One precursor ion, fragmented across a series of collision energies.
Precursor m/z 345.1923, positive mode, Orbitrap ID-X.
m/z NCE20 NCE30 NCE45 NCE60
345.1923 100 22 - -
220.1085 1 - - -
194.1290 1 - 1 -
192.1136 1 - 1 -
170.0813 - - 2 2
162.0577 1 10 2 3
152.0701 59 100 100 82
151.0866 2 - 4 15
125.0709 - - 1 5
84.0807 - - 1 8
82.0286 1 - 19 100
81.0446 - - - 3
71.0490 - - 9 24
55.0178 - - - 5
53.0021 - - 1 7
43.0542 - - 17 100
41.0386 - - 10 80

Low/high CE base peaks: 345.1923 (C18H25N4O3+) / 82.0286 (C4H4NO+).
ADDUCT	[M+H]+
FRAGMENTS	152.0701 C8H10NO2+, 151.0866 C8H11N2O+, 82.0286 C4H4NO+, 43.0542 C3H7+, 41.0386 C3H5+
FORMULA	C18H24N4O3
SMILES	COc1ccnc(N2CCN(C(=O)c3c(C)noc3C(C)C)CC2)c1
